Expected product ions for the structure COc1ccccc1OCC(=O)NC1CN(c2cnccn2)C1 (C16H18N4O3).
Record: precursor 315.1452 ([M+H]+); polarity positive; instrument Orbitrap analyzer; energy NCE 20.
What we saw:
TALL, > 30 %	134.0707 [C7H8N3+]	315.1451 [C16H19N4O3+]
MEDIUM, 5–30 %	133.0629 [C7H7N3+]	192.1001 [C9H12N4O+]
SHORT, ≤ 5 %	108.0551 [C5H6N3+]	150.0895 [C7H10N4+]	151.0972 [C7H11N4+]
